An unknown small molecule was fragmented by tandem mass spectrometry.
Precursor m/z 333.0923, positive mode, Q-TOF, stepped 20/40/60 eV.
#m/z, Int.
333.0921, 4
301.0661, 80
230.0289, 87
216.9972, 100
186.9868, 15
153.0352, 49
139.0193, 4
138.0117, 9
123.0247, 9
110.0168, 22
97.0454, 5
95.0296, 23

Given [M+H]+, one obtains M = 333.0923 - 1.0073 = 332.0850 Da.
formula_candidates=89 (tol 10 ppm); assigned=C13H17FN2O5S; error=+2.4 ppm; rdbe=6
Fragment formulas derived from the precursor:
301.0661 C12H14FN2O4S+, loss of methanol (CH4O)
230.0289 C9H9FNO3S+, loss of C4H9NO2
216.9972 C8H6FO4S+, loss of C5H12N2O
186.9868 C7H4FO3S+, loss of C6H14N2O2
153.0352 C8H6FO2+, loss of C5H12N2O3S
110.0168 C6H3FO+, loss of C7H15N2O4S
95.0296 C6H4F+, loss of C7H14N2O5S
Pieces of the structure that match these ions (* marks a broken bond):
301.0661 *C(=O)c1ccc(F)cc1S(=O)(=O)N(C)CC(=O)N(C)C
216.9972 *S(=O)(=O)c1cc(F)ccc1C(=O)OC
186.9868 *C(=O)c1ccc(F)cc1S(*)(=O)=O
153.0352 *c1cc(F)ccc1C(=O)OC
Note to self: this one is COC(=O)c1ccc(F)cc1S(=O)(=O)N(C)CC(=O)N(C)C, C13H17FN2O5S.
